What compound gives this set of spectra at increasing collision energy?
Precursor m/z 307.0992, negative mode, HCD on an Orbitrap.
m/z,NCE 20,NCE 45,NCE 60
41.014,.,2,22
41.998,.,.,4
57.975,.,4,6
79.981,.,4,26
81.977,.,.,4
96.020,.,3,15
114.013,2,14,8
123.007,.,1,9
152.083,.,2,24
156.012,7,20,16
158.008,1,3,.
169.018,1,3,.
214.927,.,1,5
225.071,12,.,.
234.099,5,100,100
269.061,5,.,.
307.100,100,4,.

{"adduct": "[M-H]-", "formula": "C12H16N6O2S", "smiles": "Cc1nnc(NC(=O)Cn2nc3n(c2=O)CCCCC3)s1"}
